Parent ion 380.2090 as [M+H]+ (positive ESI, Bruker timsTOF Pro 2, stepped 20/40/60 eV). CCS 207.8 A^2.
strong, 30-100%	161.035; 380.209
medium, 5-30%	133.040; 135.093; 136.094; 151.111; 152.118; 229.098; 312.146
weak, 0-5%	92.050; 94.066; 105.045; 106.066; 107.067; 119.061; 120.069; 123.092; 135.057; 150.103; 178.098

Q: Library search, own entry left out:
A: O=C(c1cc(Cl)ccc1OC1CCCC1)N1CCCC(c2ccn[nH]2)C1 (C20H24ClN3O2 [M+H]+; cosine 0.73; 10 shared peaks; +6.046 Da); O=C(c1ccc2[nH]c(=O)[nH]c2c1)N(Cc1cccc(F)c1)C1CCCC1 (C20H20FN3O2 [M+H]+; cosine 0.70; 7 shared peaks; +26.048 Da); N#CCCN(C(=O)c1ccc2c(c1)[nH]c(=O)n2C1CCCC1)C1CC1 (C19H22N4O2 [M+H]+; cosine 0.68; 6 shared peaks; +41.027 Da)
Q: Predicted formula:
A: C21H25N5O2
Q: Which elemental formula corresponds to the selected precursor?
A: C21H26N5O2+
Q: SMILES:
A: CN(C)c1cc(CNC(=O)c2ccc3c(c2)[nH]c(=O)n3C2CCCC2)ccn1
